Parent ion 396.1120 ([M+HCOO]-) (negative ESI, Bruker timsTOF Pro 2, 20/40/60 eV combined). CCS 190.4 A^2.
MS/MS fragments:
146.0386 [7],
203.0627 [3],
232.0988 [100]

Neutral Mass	351.1140
Candidate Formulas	C17H21NO5S (-0.7 ppm), C11H19F2N7S2 (+7.6 ppm), C9H17F4N5O5 (-7.9 ppm), C8H24Cl2N7O2P (+9.1 ppm); 79 CHNOPSFCl formulas within 10 ppm
Formula	C17H21NO5S
Smiles	CCN(C(=O)Cc1coc2cc(OC)ccc12)C1CCS(=O)(=O)C1
Name	N-(1,1-dioxo-1lambda6-thiolan-3-yl)-N-ethyl-2-(6-methoxy-1-benzofuran-3-yl)acetamide
